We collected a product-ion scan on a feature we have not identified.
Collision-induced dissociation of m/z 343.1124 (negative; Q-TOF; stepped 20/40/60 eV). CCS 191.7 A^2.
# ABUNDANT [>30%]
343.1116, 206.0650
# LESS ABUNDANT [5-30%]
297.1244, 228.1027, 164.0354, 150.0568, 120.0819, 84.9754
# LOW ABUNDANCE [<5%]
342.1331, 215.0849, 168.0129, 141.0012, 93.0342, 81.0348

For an [M-H]- ion, the uncharged species has mass 343.1124 + 1.0073 = 344.1197 Da.
Formula: C18H20N2O3S, +0.6 ppm, RDBE 10 (one of 79 candidates at 10 ppm).
Annotated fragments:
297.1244 C17H17N2O3-, loss of CH2S
206.0650 C11H12NOS-, loss of C7H7NO2
164.0354 C8H6NO3-, loss of C10H13NS
150.0568 C8H8NO2-, loss of C10H11NOS
120.0819 C8H10N-, loss of C10H9NO3S
84.9754 C3HOS-, loss of C15H18N2O2
81.0348 C5H5O-, loss of C13H14N2O2S
Portions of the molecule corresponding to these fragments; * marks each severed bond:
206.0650 *SCC(*)C(=O)Nc1ccc(C)cc1C
120.0819 *Nc1ccc(C)cc1C
81.0348 *c1occc1C
Correct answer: Cc1ccc(NC(=O)C2CSCN2C(=O)c2occc2C)c(C)c1 with formula C18H20N2O3S
